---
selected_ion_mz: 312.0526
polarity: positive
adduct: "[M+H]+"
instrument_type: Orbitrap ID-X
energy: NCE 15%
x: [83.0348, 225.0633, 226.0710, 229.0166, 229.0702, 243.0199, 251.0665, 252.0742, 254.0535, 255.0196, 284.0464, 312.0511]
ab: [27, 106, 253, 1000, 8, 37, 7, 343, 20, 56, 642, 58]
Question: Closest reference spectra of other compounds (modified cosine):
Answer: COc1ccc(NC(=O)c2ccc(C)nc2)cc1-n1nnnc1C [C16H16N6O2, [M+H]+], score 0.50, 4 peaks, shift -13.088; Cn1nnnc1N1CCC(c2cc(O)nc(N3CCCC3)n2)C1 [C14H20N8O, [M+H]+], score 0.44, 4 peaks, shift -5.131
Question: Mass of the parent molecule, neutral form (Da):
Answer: 311.0453
Question: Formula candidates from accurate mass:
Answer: C12H8F3N5S (+0.2 ppm), C8H13F4NO5S (+0.9 ppm), C11H15F2NO3S2 (-2.6 ppm), C9H10ClN9S (-4.9 ppm); 33 CHNOPSFCl formulas within 5 ppm
Question: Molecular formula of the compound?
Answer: C12H8F3N5S
Question: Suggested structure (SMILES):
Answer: Cn1nnnc1Sc1ccnc2cc(C(F)(F)F)ccc12
